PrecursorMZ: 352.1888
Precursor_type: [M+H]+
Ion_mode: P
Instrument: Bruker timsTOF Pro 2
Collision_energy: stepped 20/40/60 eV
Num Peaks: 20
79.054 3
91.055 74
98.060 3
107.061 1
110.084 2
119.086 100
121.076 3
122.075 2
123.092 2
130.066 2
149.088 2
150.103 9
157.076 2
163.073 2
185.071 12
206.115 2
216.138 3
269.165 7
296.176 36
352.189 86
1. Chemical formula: C18H21N7O
2. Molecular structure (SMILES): CC(C)(C(=O)N1CCN(c2ccc3nnnn3n2)CC1)c1ccccc1
